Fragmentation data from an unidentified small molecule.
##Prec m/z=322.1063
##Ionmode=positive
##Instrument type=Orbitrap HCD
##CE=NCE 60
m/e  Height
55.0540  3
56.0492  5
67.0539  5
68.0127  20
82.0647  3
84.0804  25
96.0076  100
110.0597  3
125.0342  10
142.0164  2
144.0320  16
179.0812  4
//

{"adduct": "[M+H]+", "formula": "C14H16ClN5O2", "smiles": "o1nccc1C(=O)N1CCC(N(C)c2ncc(Cl)cn2)CC1"}
